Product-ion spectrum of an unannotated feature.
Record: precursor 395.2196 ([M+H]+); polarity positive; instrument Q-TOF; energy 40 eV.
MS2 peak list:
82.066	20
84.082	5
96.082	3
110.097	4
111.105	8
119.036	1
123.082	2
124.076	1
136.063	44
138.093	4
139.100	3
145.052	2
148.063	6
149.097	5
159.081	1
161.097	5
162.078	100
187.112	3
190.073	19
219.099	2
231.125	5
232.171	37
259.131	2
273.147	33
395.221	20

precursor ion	C21H27N6O2+
fragments	273.147 C13H17N6O+; 232.171 C15H22NO+; 190.073 C8H8N5O+; 162.078 C7H8N5+; 148.063 C6H6N5+; 136.063 C5H6N5+; 111.105 C7H13N+; 82.066 C5H8N+
diagnostic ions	136.063 = protonated adenine; 84.082 = tetrahydropyridinium (piperidine type)
formula	C21H26N6O2
rdbe	12
groups	amide, aniline nitrogen, benzene ring, piperidine, imidazole, pyrimidine
smiles	Cc1ccc(C)c(OC2CCN(C(=O)C(C)n3cnc4c(N)ncnc43)CC2)c1
name	2-(6-amino-9H-purin-9-yl)-1-[4-(2,5-dimethylphenoxy)piperidin-1-yl]propan-1-one
